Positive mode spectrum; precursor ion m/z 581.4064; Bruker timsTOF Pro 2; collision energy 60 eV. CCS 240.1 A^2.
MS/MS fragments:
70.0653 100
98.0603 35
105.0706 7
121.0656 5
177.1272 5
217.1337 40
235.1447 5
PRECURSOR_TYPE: [2M+H]+
Molecule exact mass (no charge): 290.1994
Ion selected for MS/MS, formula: C34H53N4O4+
Assign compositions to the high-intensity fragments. 235.1447 C13H19N2O2+, 217.1337 C13H17N2O+, 177.1272 C12H17O+, 121.0656 C8H9O+, 105.0706 C8H9+, 98.0603 C5H8NO+, 70.0653 C4H8N+
What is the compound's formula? C17H26N2O2
Elucidated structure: CC(C)(C)OCc1cccc(CNC(=O)N2CCCC2)c1
